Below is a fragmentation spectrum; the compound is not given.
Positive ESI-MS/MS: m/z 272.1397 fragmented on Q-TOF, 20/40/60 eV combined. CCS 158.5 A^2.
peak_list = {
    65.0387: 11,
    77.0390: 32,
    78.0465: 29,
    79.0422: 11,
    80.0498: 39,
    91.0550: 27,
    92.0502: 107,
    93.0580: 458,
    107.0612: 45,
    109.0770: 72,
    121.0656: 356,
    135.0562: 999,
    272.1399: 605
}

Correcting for [M+H]+, the parent compound comes out at 272.1397 - 1.0073 = 271.1324 Da.
Against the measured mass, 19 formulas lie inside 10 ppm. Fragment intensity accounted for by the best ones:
C15H17N3O2 +1.3 ppm, 100%
C12H18FN3O3 -2.9 ppm, 100%
C10H18ClN7 +4.4 ppm, 84%
C8H14FN9O +7.0 ppm, 100%
Fragment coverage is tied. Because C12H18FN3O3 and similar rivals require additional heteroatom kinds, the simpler C15H17N3O2 is chosen (+1.3 ppm; RDBE 9).
Formulas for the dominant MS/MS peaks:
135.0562 C7H7N2O+, loss of C8H11NO
121.0656 C8H9O+, loss of C7H9N3O; methoxybenzyl
109.0770 C6H9N2+, loss of C9H9NO2
107.0612 C6H7N2+, loss of C9H11NO2
93.0580 C6H7N+, loss of C9H11N2O2
92.0502 C6H6N+, loss of C9H12N2O2
80.0498 C5H6N+, loss of C10H12N2O2
Give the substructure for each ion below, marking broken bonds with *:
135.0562 *C(=O)NCc1cccnc1
121.0656 *Cc1ccc(OC)cc1
109.0770 *NCc1cccnc1
107.0612 *NCc1cccnc1
All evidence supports C15H17N3O2 with the connectivity COc1ccc(CNC(=O)NCc2cccnc2)cc1.
